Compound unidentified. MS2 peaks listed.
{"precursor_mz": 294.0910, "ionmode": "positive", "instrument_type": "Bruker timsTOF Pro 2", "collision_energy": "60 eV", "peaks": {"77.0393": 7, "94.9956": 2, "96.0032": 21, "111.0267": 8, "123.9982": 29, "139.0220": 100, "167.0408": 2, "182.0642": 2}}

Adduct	[M+H]+
Formula	C13H15N3O3S
Smiles	CCc1ccc(C(=O)NCCn2cnc(C(=O)O)c2)s1
Name	1-{2-[(5-ethylthiophen-2-yl)formamido]ethyl}-1H-imidazole-4-carboxylic acid
